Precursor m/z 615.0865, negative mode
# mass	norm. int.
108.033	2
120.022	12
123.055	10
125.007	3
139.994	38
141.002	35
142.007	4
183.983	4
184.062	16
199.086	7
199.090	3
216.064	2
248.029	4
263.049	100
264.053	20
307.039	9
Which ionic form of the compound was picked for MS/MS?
[2M-H]-
What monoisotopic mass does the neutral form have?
308.0467
Formula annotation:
C13H12N2O5S
Best-matching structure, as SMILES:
Cn1cccc(NS(=O)(=O)c2ccc(C(=O)O)cc2)c1=O
Which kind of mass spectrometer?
Bruker timsTOF Pro 2
Energy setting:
60 eV
CCS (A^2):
220.6
